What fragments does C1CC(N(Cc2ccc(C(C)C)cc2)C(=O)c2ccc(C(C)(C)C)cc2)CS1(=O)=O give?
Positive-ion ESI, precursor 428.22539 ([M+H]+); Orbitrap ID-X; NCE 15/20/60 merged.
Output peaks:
mz = [91.05394, 105.06961, 118.07748, 131.08542, 133.10111, 161.09613, 428.22581];
h = [67, 379, 28, 35, 1000, 142, 35];
